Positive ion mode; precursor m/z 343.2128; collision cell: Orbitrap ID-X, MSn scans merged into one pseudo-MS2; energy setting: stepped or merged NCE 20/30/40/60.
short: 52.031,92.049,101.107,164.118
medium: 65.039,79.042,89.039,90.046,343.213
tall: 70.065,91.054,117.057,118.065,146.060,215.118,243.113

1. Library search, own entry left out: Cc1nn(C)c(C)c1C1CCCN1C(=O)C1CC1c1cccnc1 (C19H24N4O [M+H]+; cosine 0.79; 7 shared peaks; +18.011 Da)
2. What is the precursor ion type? [M+H]+
3. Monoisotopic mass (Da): 342.2056
4. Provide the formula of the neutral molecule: C19H26N4O2
5. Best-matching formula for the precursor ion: C19H27N4O2+
6. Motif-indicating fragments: 70.065 = pyrrolinium (proline/pyrrolidine immonium)
7. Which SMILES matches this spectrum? CN1CCN(C(=O)C2CCCN2C(=O)C2CC2c2ccncc2)CC1
